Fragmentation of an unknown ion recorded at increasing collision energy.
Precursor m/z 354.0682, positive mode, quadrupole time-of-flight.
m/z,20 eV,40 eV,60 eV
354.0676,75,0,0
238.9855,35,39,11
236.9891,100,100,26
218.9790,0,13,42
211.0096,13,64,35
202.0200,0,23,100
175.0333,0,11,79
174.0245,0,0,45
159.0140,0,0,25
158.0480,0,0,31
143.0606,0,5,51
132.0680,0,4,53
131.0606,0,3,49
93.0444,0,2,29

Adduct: [M+H]+
Fragments: 236.9891 C10H6ClN2OS+, 218.9790 C10H4ClN2S+, 211.0096 C9H8ClN2S+, 175.0333 C9H7N2S+, 174.0245 C9H6N2S+, 159.0140 C9H5NS+, 93.0444 C5H5N2+
Formula: C15H16ClN3O3S
Smiles: O=C(Nc1cccnc1-c1ccc(Cl)s1)NC1(CO)CCOC1
Name: 1-[2-(5-chlorothiophen-2-yl)pyridin-3-yl]-3-[3-(hydroxymethyl)oxolan-3-yl]urea
